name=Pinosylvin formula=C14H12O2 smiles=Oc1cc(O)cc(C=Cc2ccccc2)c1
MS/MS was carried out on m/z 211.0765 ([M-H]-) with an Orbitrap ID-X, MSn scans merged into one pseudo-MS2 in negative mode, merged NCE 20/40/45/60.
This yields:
211.0766 100
169.0658 91
167.0865 33
101.0397 27
41.0028 11
65.0394 4
85.0289 2
